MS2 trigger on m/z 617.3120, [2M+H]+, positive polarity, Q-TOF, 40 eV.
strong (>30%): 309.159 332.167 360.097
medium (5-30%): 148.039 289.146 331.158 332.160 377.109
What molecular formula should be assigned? C19H20N2O2
Does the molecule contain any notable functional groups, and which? amide; benzene ring; pyrrolidine
Please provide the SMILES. NC(=O)c1cccc(C(=O)N2CCC(Cc3ccccc3)C2)c1
